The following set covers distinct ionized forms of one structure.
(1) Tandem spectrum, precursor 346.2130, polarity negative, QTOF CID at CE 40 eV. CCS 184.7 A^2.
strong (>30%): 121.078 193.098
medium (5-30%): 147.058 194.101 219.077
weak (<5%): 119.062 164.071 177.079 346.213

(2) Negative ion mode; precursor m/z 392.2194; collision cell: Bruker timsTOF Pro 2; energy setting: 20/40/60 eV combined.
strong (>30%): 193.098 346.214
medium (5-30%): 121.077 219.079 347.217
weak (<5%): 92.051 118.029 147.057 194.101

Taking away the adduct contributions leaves 347.2203 from 346.2130 as [M-H]-; 347.2212 from 392.2194 as [M+HCOO]-.
Question: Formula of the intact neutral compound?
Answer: C19H29N3O3
Question: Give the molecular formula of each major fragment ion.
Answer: from the [M-H]- precursor, 219.077 C11H11N2O3-; 193.098 C10H13N2O2-; 164.071 C9H10NO2-; 147.058 C8H7N2O-; 121.078 C7H9N2-
Question: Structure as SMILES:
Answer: COCC(=O)Nc1cccc(CNC(=O)NCC2CCC(C)CC2)c1
